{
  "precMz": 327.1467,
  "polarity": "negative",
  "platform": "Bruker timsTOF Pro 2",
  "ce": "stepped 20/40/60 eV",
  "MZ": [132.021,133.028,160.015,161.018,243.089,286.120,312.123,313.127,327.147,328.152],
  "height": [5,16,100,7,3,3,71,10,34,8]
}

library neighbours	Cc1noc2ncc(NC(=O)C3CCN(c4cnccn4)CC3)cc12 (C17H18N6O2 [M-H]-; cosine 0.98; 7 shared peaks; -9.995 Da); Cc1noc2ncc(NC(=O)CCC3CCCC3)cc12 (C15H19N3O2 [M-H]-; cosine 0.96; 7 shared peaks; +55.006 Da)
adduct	[M-H]-
candidate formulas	C17H20N4O3 (+1.3 ppm), C15H22F2N4S (+2.0 ppm), C13H26ClFN2O4 (-7.7 ppm), C15H19F3N4O (+8.8 ppm); 44 CHNOPSFCl formulas within 10 ppm
formula	C17H20N4O3
neutral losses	CH3 (a methyl radical) to 312.123
smiles	Cc1noc2ncc(NC(=O)C3CCCN(C(=O)C4CC4)C3)cc12
name	1-cyclopropanecarbonyl-N-{3-methyl-[1,2]oxazolo[5,4-b]pyridin-5-yl}piperidine-3-carboxamide
